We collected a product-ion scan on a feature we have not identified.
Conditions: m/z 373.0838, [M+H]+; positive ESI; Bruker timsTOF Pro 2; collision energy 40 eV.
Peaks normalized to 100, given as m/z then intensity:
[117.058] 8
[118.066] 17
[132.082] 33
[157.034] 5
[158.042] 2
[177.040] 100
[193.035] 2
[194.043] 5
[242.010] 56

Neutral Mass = 372.0755
Formula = C16H15F3N2O3S
Rdbe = 9
Groups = aniline nitrogen; sulfonamide; benzene ring; pyridine; trifluoromethyl
Smiles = CC1CN(S(=O)(=O)c2ccc(OCC(F)(F)F)nc2)c2ccccc21
